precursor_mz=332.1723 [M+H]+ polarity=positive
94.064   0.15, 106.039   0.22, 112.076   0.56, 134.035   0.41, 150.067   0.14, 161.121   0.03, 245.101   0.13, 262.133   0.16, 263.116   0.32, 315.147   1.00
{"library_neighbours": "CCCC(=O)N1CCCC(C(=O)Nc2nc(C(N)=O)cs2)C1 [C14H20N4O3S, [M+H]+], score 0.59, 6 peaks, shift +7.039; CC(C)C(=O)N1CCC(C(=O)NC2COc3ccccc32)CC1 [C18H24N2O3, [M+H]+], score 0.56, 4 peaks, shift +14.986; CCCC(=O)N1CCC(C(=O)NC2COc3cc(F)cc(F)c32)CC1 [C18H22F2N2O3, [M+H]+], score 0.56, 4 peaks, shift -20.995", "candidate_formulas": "C16H21N5O3 (+1.8 ppm), C13H28ClF2N3S (-3.1 ppm), C16H29NO2S2 (+3.2 ppm), C16H24ClF2N3 (+7.1 ppm), C9H26FN7OS2 (+7.8 ppm); 36 CHNOPSFCl formulas within 10 ppm", "formula": "C16H21N5O3", "fragments": "315.147 C16H19N4O3+; 134.035 C6H4N3O+; 112.076 C6H10NO+", "neutral_losses": "H3N (ammonia) to 315.147", "smiles": "o1nc(-c2cc(C(N)=O)c[nH]2)nc1C1CCN(C(=O)C(C)C)CC1", "instrument": "Bruker timsTOF Pro 2", "collision_energy": "20/60 eV combined", "ccs": "194.9"}
